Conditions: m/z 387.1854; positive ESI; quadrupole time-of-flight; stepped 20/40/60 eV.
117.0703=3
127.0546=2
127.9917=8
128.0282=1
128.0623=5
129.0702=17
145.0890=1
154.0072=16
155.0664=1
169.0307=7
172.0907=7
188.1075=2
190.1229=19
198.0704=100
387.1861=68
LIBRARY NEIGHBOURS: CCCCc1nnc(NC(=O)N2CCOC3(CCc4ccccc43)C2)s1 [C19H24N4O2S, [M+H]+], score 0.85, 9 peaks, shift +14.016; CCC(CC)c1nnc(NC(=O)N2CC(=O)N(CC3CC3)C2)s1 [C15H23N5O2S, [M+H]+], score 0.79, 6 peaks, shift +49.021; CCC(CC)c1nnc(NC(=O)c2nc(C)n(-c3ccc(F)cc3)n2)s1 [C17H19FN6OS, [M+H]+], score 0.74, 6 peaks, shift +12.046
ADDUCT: [M+H]+
CANDIDATE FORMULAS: C20H26N4O2S (+1.2 ppm), C15H26F4N4OS (+4.6 ppm), C12H24F6N4O3 (+7.4 ppm), C10H21F3N10O3 (+8.0 ppm), C15H24ClFN8O (+9.2 ppm); 91 CHNOPSFCl formulas within 10 ppm
FORMULA: C20H26N4O2S
PRECURSOR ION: C20H27N4O2S+
FRAGMENTS: 198.0704 C8H12N3OS+, 190.1229 C12H16NO+, 129.0702 C10H9+
SMILES: CCC(CC)c1nnc(NC(=O)N2CCOC3(CCc4ccccc43)C2)s1
